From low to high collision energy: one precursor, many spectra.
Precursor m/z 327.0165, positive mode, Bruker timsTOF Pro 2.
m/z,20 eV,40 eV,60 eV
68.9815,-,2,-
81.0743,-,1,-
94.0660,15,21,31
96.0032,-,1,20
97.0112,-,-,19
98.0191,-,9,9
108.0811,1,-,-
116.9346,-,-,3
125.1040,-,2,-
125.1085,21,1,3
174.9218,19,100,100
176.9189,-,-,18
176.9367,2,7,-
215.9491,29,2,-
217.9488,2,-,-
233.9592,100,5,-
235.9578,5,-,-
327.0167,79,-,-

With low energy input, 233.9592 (C7H9BrNOS+) is the prominent product ion; with high energy input, 174.9218 (C5H4BrS+) is.
- In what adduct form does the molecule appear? [M+H]+
- MS2 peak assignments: 233.9592 C7H9BrNOS+; 215.9491 C7H7BrNS+; 174.9218 C5H4BrS+; 125.1085 C7H13N2+; 97.0112 C5H5S+; 96.0032 C5H4S+; 94.0660 C6H8N+
- Provide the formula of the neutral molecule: C13H15BrN2OS
- Top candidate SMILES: Brc1cscc1CC(=O)N(C)C1CCCC1C#N
